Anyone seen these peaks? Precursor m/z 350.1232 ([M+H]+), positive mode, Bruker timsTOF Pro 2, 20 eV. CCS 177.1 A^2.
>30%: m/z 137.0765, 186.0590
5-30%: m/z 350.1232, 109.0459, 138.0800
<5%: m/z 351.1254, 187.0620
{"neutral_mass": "349.1148", "precursor_ion": "C18H21FNO3S+", "fragments": "137.0765 C9H10F+; 109.0459 C7H6F+", "formula": "C18H20FNO3S", "smiles": "CC(C)(C(=O)NCCS(=O)(=O)c1ccccc1)c1ccccc1F", "name": "N-[2-(benzenesulfonyl)ethyl]-2-(2-fluorophenyl)-2-methylpropanamide"}
